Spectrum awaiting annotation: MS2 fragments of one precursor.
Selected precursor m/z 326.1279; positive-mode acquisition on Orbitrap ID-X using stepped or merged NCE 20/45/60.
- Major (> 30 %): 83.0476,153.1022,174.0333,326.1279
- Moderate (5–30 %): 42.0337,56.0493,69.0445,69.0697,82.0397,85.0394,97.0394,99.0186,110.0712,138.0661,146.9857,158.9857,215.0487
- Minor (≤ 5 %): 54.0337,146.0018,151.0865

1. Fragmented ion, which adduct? [M+H]+
2. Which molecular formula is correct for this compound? C13H19N5O3S
3. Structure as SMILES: O=S(=O)(Nc1ccnn1CC)c1cnn2c1OCC(C)(C)C2
